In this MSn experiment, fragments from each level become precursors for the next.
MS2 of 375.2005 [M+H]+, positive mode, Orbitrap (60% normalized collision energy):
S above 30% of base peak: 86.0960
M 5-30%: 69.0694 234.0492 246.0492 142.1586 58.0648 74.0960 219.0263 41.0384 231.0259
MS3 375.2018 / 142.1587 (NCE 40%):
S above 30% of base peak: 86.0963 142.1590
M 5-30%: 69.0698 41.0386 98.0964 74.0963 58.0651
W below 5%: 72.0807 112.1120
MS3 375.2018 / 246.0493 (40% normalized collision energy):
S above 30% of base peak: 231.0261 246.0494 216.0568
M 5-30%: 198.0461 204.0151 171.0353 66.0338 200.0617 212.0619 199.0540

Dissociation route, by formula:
C20H28FN4S+, minus C11H8FN3S gives C9H20N+
C20H28FN4S+, minus C8H19N gives C12H9FN3S+
{"formula": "C20H27FN4S", "smiles": "CCN(CC)CCCC(C)Nc1c(C#N)c(SC)nc2ccc(F)cc12"}
